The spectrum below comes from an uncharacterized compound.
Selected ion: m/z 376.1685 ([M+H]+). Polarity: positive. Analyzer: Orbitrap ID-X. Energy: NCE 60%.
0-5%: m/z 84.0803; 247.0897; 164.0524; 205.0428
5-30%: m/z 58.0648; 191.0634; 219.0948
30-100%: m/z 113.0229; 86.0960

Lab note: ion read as [M+H]+, so M = 376.1685 - 1.0073 = 375.1612 Da.
Accurate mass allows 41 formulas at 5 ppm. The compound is C19H25N3O3S (-1.2 ppm, 9 rings plus double bonds).
Annotated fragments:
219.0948 C12H15N2S+, loss of C7H11NO3
191.0634 C10H11N2S+, loss of C9H15NO3
113.0229 C5H5O3+, loss of C14H21N3S
86.0960 C5H12N+, loss of C14H14N2O3S
84.0803 C5H10N+, loss of C14H16N2O3S
58.0648 C3H8N+, loss of C16H18N2O3S; dimethyliminium
The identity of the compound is Cc1cc(C)c2nc(N(CCCN(C)C)C(=O)C3=COCCO3)sc2c1, formula C19H25N3O3S.
